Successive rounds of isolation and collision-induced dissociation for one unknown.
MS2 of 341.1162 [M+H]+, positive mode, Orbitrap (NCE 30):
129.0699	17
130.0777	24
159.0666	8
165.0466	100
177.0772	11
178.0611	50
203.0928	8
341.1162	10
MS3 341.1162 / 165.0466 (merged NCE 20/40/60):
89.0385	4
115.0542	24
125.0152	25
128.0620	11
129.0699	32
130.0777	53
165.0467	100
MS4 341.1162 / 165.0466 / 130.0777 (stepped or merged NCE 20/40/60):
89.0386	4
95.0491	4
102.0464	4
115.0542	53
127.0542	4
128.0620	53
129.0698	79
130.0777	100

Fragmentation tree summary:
C18H18ClN4O+, minus C8H8N4O gives C10H10Cl+, minus Cl gives C10H10+
{"formula": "C18H17ClN4O", "smiles": "Cc1nc2nccc(C(=O)NC3CC(c4ccc(Cl)cc4)C3)c2[nH]1", "name": "2-methyl-N-[(1r,3r)-3-(4-chlorophenyl)cyclobutyl]-3H-imidazo[4,5-b]pyridine-7-carboxamide"}
